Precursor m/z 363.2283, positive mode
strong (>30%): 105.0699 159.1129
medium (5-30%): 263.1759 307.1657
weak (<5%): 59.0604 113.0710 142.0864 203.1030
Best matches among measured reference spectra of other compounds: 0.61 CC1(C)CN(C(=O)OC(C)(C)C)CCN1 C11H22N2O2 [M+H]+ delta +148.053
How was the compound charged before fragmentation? [M+H]+
Elemental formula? C20H30N2O4
Which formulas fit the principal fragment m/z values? 307.1657 C16H23N2O4+; 263.1759 C15H23N2O2+; 159.1129 C7H15N2O2+; 105.0699 C8H9+
What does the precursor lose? C4H8 (butene) to 307.1657; C5H8O2 (a Boc group, as isobutene + CO2) to 263.1759
Which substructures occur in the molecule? ester; secondary amine; carbamate; benzene ring; pyrrolidine
Identify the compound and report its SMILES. CCOC(=O)C1CN(C(=O)OC(C)(C)C)CC1NC(C)c1ccccc1
MS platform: Orbitrap ID-X
Collision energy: NCE 20
